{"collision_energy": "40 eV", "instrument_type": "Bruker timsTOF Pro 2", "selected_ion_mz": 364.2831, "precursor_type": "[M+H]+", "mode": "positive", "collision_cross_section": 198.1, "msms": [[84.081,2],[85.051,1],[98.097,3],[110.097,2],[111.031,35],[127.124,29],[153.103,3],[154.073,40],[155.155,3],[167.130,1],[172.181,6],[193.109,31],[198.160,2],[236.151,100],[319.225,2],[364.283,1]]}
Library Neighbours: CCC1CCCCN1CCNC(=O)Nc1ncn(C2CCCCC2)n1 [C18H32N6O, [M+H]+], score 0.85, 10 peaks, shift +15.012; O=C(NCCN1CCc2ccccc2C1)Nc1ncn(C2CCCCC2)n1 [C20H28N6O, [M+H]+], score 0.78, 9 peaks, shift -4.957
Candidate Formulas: C17H38ClN5O (-1.8 ppm), C20H36F3NO (+2.5 ppm), C18H33N7O (+3.2 ppm), C19H38FNO4 (-7.3 ppm); 13 CHNOPSFCl formulas within 10 ppm
Formula: C18H33N7O
Fragments: 236.151 C11H18N5O+, 193.109 C9H13N4O+, 154.073 C5H8N5O+, 127.124 C7H15N2+, 111.031 C3H3N4O+
Diagnostic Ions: 84.081 = tetrahydropyridinium (piperidine type)
Groups: tertiary amine, urea, piperidine
Smiles: CN(C)C1CCN(CCNC(=O)Nc2ncn(C3CCCCC3)n2)CC1
